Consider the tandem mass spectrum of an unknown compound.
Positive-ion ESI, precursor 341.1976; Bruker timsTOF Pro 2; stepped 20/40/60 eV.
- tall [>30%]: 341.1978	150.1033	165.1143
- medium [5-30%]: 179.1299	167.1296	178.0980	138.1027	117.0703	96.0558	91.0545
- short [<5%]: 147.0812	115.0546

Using [M+H]+, the arithmetic 341.1976 - 1.0073 gives 340.1903 Da for M.
Mass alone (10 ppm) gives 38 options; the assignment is C19H24N4O2, error +1.2 ppm, RDBE 10.
Fragment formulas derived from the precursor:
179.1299 C9H15N4+, loss of C10H10O2
178.0980 C9H12N3O+, loss of C10H13NO
167.1296 C8H15N4+, loss of C11H10O2
165.1143 C8H13N4+, loss of C11H12O2
150.1033 C8H12N3+, loss of C11H13NO2
Q: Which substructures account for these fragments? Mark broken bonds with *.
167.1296 *NCc1nnc2n1CCCCC2
165.1143 *NCc1nnc2n1CCCCC2
150.1033 *Cc1nnc2n1CCCCC2
Output: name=2-(2,3-dihydro-1H-inden-5-yloxy)-N-({5H,6H,7H,8H,9H-[1,2,4]triazolo[4,3-a]azepin-3-yl}methyl)acetamide; formula=C19H24N4O2; smiles=O=C(COc1ccc2c(c1)CCC2)NCc1nnc2n1CCCCC2
